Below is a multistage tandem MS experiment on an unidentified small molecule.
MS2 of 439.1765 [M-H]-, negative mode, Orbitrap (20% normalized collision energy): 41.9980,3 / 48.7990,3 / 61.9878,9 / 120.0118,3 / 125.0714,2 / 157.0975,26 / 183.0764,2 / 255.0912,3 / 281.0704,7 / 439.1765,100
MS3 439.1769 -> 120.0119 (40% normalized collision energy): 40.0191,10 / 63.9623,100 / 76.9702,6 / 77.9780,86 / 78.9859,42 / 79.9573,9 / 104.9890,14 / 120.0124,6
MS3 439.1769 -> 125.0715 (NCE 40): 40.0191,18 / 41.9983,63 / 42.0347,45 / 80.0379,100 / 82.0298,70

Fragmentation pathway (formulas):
C18H27N6O5S- -(C15H21N5O3)-> C3H6NO2S-
C18H27N6O5S- -(C12H18N4O4S)-> C6H9N2O-
{"formula": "C18H28N6O5S", "smiles": "COCCN1CCN(C(=O)Nc2ccc(N3CCN(S(C)(=O)=O)CC3)nc2)CC1=O"}
